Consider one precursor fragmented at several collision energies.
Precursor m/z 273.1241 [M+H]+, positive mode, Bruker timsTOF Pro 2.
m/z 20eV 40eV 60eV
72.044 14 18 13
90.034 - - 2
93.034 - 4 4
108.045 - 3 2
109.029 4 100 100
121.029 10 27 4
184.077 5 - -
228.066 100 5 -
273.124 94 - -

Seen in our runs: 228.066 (C13H10NO3+) tops the low-energy scan, 109.029 (C6H5O2+) tops the high-energy scan.
{"fragments": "228.066 C13H10NO3+, 109.029 C6H5O2+, 72.044 C3H6NO+", "formula": "C15H16N2O3", "name": "N-[4-(dimethylcarbamoyl)phenyl]-5-methylfuran-2-carboxamide", "smiles": "Cc1ccc(C(=O)Nc2ccc(C(=O)N(C)C)cc2)o1"}
